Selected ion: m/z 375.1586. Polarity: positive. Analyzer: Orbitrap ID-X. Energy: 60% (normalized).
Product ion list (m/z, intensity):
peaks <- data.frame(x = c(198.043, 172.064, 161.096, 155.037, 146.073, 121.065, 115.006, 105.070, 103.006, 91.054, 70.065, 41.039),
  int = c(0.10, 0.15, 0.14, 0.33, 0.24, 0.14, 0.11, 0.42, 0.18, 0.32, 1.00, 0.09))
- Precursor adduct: [M+H]+
- Formula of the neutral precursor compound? C19H23ClN4O2
- Output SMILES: COc1ccccc1C1(CNC(=O)N2CCC(n3cc(Cl)cn3)C2)CC1
